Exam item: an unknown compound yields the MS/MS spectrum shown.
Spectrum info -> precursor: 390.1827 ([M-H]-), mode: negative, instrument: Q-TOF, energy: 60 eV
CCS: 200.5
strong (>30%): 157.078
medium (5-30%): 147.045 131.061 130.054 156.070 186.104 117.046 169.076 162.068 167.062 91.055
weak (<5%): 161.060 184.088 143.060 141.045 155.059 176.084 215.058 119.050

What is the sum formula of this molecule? C23H25N3O3. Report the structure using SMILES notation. CC=Cc1cc(C(=O)N2CCCC2c2nc3ccccc3[nH]2)cc(OC)c1OC.
